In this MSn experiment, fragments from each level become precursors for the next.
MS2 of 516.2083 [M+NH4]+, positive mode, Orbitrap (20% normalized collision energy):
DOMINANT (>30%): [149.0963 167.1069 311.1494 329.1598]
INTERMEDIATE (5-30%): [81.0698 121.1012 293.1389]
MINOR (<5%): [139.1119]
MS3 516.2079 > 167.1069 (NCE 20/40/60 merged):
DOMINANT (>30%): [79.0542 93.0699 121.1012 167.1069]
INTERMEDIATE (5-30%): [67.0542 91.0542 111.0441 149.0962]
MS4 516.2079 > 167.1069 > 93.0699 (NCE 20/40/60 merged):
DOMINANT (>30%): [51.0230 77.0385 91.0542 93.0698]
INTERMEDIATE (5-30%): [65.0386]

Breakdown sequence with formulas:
C23H34NO12+ -(C13H19NO10)-> C10H15O2+ -(C3H6O2)-> C7H9+
Formula: C23H30O12
Class: Lipids and lipid-like molecules / Saccharolipids
Smiles: CC(C)(O)C1CC=C(C(=O)OCC2OC(Oc3c(O)cc(C(=O)O)cc3O)C(O)C(O)C2O)CC1
